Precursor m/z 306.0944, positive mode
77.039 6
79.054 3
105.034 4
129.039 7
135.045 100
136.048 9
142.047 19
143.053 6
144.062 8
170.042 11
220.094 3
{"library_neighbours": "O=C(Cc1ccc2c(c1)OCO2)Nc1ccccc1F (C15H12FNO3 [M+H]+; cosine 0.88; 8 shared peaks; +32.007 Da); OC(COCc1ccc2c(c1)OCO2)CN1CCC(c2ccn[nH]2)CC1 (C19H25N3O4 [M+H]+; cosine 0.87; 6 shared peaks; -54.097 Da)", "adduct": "[M+H]+", "formula": "C16H13F2NO3", "groups": "amide; benzene ring; aryl fluoride", "name": "2-(1,3-dioxaindan-5-yl)-N-(2,6-difluorophenyl)-N-methylacetamide", "smiles": "CN(C(=O)Cc1ccc2c(c1)OCO2)c1c(F)cccc1F", "instrument": "Bruker timsTOF Pro 2", "collision_energy": "40 eV", "ccs": "164.2"}
